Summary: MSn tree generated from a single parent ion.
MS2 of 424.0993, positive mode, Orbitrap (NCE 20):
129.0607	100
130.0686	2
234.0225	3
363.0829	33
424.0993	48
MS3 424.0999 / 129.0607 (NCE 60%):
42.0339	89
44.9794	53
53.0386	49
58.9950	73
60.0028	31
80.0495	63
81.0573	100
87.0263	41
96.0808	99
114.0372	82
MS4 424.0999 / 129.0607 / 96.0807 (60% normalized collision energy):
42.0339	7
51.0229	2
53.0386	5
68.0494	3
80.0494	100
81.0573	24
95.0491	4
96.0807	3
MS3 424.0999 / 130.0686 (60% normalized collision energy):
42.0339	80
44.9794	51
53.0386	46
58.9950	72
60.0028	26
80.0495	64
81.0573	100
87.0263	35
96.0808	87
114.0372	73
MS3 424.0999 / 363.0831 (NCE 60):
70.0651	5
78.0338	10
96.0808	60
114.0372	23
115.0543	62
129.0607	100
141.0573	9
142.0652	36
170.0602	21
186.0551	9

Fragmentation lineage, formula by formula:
C18H22N3O5S2+, minus C12H11N2O5S gives C6H11NS+, minus HS gives C6H10N+
C18H22N3O5S2+, minus C12H10N2O5S gives C6H12NS+
C18H22N3O5S2+, minus CH3NO2 gives C17H19N2O3S2+
ADDUCT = [M+H]+
FORMULA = C18H21N3O5S2
SMILES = CC1(C)SCCN(S(=O)(=O)c2ccc(Oc3ccncc3)cc2)C1C(=O)NO
NAME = Prinomastat
